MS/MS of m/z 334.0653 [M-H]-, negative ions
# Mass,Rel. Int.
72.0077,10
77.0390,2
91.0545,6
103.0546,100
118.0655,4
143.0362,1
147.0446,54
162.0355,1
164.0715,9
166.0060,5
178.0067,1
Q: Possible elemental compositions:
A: C17H15ClFNO3 (+0.4 ppm), C11H13N9S2 (-2.9 ppm), C14H9N9S (+7.2 ppm); 91 CHNOPSFCl formulas within 10 ppm
Q: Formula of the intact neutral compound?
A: C17H15ClFNO3
Q: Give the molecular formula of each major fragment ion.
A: 166.0060 C8H5ClNO-; 164.0715 C9H10NO2-; 147.0446 C9H7O2-; 118.0655 C8H8N-; 103.0546 C8H7-; 91.0545 C7H7-; 72.0077 C2H2NO2-
Q: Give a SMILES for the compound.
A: O=C(Cc1c(F)cccc1Cl)NC(Cc1ccccc1)C(=O)O
Q: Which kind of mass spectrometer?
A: Bruker timsTOF Pro 2
Q: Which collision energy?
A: 60 eV
Q: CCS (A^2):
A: 174.3
